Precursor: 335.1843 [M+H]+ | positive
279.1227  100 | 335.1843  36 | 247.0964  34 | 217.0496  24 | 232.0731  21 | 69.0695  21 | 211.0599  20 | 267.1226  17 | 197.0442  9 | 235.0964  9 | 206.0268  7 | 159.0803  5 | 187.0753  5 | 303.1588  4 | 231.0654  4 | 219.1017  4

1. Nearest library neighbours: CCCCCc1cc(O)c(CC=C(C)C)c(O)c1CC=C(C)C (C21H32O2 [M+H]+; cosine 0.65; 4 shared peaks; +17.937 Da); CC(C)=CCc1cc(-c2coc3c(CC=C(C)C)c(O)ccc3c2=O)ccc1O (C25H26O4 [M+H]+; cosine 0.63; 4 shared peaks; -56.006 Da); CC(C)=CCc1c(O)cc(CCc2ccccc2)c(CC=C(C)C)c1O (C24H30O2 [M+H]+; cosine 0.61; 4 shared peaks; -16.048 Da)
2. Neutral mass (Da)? 334.1780
3. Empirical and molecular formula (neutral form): C19H26O5
4. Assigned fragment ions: 279.1227 C15H19O5+; 247.0964 C14H15O4+; 217.0496 C12H9O4+
5. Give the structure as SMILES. CC1(C)CCc2c(c(OC)c3c(c2C(=O)OC)CCC(C)(C)O3)O1
6. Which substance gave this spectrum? methyl 10-methoxy-2,2,8,8-tetramethyl-3,4,7,8-tetrahydro-2H,6H-pyrano[3,2-g]chromene-5-carboxylate
7. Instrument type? Orbitrap ID-X
8. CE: stepped or merged NCE 20/30/60
